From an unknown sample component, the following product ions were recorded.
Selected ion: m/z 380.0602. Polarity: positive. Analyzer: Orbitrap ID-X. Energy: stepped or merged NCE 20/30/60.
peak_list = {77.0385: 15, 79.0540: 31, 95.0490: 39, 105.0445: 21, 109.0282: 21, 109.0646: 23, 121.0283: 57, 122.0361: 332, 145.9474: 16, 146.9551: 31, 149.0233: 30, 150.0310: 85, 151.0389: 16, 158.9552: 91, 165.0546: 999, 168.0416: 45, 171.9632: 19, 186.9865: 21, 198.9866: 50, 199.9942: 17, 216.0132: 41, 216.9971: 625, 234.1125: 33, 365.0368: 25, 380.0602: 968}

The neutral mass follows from [M+H]+ as 380.0602 - 1.0073 = 379.0529 Da.
The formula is C16H18BrN3O3 (-0.6 ppm, RDBE 9).
Product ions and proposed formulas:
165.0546 C9H9O3+, loss of C7H10BrN3
158.9552 C4H4BrN2+, loss of C12H15NO3
150.0310 C8H6O3+, loss of C8H13BrN3
122.0361 C7H6O2+, loss of C9H13BrN3O
121.0283 C7H5O2+, loss of C9H14BrN3O
Structural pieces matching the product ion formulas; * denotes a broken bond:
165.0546 *C(=O)c1cccc(OC)c1OC
158.9552 *Cn1cc(Br)cn1
Taken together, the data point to 4-bromo-1-{[1-(2,3-dimethoxybenzoyl)azetidin-3-yl]methyl}-1H-pyrazole (C16H18BrN3O3; COc1cccc(C(=O)N2CC(Cn3cc(Br)cn3)C2)c1OC).
Heads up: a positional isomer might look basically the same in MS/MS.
